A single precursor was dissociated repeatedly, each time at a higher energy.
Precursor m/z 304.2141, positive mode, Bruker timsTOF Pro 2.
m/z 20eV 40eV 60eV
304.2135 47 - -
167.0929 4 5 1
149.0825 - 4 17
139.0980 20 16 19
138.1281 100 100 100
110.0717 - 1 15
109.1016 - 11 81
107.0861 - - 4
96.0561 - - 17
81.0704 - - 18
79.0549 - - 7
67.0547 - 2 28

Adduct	[M+H]+
Fragments	149.0825 C7H9N4+, 139.0980 C6H11N4+, 138.1281 C9H16N+, 110.0717 C5H8N3+, 109.1016 C8H13+, 96.0561 C4H6N3+, 81.0704 C6H9+, 67.0547 C5H7+
Formula	C16H25N5O
Smiles	O=C(Nc1cc2n(n1)CCNC2)C1NCCC2CCCCC21
Name	N-{4H,5H,6H,7H-pyrazolo[1,5-a]pyrazin-2-yl}-decahydroisoquinoline-1-carboxamide
